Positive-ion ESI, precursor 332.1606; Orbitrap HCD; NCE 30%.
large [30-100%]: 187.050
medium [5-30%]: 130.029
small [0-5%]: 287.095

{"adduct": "[M+H]+", "neutral_mass": "331.1532", "formula": "C17H21N3O4", "precursor_ion": "C17H22N3O4+", "fragments": "187.050 C10H7N2O2+; 130.029 C8H4NO+", "groups": "amide; alcohol; methoxy; benzene ring; piperidine", "smiles": "COCC1(O)CCN(C(=O)c2ccccc2-c2nc(C)no2)CC1"}
